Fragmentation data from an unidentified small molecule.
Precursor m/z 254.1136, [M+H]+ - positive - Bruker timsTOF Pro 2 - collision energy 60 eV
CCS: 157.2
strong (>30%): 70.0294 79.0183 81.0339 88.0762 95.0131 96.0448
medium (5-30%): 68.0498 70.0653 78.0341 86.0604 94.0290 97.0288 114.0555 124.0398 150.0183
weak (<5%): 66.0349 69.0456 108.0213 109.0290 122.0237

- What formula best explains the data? C11H15N3O4
- Structure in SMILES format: NC(=O)c1ccc(CNC(=O)N2CCOCC2)o1
